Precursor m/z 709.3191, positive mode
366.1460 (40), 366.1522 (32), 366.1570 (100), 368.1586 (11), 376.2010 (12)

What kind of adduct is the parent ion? [2M+Na]+. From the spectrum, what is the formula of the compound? C17H21N5O3. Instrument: Bruker timsTOF Pro 2. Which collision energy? 20 eV.
